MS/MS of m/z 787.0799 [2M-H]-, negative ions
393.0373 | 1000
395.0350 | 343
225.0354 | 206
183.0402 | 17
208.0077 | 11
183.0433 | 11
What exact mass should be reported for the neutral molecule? 394.0444
Give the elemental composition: C17H10ClF3N4O2
Identify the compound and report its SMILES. N#Cc1c(F)ccc(CNc2nnc(-c3cccc(OC(F)F)c3)o2)c1Cl
Instrument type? Bruker timsTOF Pro 2
CE: stepped 20/40/60 eV
CCS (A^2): 253.9
